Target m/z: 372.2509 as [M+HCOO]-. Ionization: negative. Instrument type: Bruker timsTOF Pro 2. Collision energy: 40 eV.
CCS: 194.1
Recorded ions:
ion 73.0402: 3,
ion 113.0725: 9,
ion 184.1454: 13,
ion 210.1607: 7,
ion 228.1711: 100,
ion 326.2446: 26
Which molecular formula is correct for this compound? C17H33N3O3. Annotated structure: CC1CN(C(C)CNC(=O)CNC(=O)CC(C)(C)C)CC(C)O1.
